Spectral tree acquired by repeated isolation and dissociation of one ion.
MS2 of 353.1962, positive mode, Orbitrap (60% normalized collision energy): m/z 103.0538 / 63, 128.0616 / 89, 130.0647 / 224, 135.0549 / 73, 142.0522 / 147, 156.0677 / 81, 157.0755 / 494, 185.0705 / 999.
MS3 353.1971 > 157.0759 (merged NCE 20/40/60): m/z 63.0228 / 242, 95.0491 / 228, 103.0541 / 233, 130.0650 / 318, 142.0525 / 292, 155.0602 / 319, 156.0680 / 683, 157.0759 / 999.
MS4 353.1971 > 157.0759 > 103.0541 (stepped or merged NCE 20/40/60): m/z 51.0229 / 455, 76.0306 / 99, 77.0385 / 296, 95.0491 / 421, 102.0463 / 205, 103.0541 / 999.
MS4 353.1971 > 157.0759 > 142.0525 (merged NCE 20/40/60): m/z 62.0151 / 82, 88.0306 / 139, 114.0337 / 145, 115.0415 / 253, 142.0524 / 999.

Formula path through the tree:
C20H25N4O2+ -(C10H16N2O2)-> C10H9N2+ -(C2H2N2)-> C8H7+
C20H25N4O2+ -(C10H16N2O2)-> C10H9N2+ -(CH3)-> C9H6N2+
Precursor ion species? [M+H]+. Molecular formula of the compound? C20H24N4O2. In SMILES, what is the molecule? Cc1cnn(-c2ccc(C(=O)N3CCC(NC(=O)C4CC4)CC3)cc2)c1. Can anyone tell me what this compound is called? N-{1-[4-(4-methyl-1H-pyrazol-1-yl)benzoyl]piperidin-4-yl}cyclopropanecarboxamide.
